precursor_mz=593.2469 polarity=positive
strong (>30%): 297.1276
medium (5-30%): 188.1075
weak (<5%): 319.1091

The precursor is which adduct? [2M+H]+
What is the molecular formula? C14H20N2O3S
Label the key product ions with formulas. 188.1075 C12H14NO+
Title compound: N-({4-[(2-oxopyrrolidin-1-yl)methyl]phenyl}methyl)ethane-1-sulfonamide
Annotated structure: CCS(=O)(=O)NCc1ccc(CN2CCCC2=O)cc1
Which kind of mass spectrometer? Bruker timsTOF Pro 2
Which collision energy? 20 eV
Collision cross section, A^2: 225.5
